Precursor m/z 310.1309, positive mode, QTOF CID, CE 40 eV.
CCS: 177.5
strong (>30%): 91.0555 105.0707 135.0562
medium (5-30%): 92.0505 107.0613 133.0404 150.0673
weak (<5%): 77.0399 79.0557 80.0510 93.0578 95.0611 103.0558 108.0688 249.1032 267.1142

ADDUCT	[M+H]+
NEUTRAL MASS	309.1226
FORMULA	C16H15N5O2
FRAGMENTS	105.0707 C8H9+; 92.0505 C6H6N+; 91.0555 C7H7+
NAME	N-[4-(5-oxo-4,5-dihydro-1H-1,2,3,4-tetrazol-1-yl)phenyl]-3-phenylpropanamide
SMILES	O=C(CCc1ccccc1)Nc1ccc(-n2nn[nH]c2=O)cc1
